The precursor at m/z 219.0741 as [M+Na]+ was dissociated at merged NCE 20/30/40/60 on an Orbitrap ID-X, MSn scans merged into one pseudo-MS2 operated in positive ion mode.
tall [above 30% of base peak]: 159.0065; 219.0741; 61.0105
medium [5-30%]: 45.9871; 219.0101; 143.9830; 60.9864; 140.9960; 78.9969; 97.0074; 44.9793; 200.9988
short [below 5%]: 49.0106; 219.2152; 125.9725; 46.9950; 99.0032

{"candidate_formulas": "C9H12N2O3 (+0.4 ppm), C7H14F2N2S (+1.5 ppm)", "formula": "C9H12N2O3", "smiles": "Cn1nc(C(=O)O)cc1C1CCCO1"}
